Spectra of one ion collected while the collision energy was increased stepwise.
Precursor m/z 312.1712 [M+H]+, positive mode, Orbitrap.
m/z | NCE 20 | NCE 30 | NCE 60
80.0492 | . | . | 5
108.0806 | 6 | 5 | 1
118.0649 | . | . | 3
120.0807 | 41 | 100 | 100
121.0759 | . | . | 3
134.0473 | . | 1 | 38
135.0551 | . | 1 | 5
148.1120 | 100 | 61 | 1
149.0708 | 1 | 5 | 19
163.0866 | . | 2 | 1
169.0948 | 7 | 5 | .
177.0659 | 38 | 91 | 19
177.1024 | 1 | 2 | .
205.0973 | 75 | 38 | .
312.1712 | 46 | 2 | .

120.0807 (C8H10N+) becomes the base peak at high energy, while 148.1120 (C10H14N+) holds that role at low energy.
Identify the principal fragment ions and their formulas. 205.0973 C11H13N2O2+, 177.0659 C9H9N2O2+, 149.0708 C8H9N2O+, 148.1120 C10H14N+, 134.0473 C7H6N2O+, 120.0807 C8H10N+
Formula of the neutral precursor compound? C18H21N3O2
SMILES: CN(CCCNc1cccc2c1NC(=O)CO2)c1ccccc1
